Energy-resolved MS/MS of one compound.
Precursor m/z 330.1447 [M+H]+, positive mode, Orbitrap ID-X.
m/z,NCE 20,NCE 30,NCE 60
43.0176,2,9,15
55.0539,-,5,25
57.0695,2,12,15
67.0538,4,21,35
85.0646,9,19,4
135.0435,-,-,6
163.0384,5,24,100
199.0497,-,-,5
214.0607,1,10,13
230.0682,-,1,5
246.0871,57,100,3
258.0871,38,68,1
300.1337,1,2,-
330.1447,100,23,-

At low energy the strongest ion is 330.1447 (C17H20N3O4+), but at high energy 163.0384 (C9H7O3+) outgrows it.
{"formula": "C17H19N3O4", "smiles": "COC(=O)c1ccc(C(=O)Nc2cnn(C3CCOCC3)c2)cc1"}
